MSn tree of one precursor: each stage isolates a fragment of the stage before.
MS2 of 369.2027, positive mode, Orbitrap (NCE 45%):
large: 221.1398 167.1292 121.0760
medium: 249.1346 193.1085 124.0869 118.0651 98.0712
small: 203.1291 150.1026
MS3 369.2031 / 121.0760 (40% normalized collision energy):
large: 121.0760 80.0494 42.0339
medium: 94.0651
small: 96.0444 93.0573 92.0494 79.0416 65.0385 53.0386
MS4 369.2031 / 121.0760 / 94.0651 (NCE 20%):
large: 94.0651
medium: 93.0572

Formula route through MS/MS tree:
C19H25N6O2+, minus C12H16N4O2 gives C7H9N2+, minus CHN gives C6H8N+
{"adduct": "[M+H]+", "formula": "C19H24N6O2", "smiles": "CN1C(=O)CC(C(=O)N2CCN(c3nccn3C)CC2)C1c1cccnc1"}
